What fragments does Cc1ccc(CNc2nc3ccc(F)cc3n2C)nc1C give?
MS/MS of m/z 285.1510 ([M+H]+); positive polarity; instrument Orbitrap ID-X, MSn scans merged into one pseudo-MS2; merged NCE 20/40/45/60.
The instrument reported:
mz,intensity
285.151,94
166.077,8
165.070,12
164.062,9
138.091,100
121.088,37
120.081,59
95.049,20
93.070,16
91.054,15
80.062,6
79.054,11
77.038,13
65.038,6
53.039,4
51.023,11
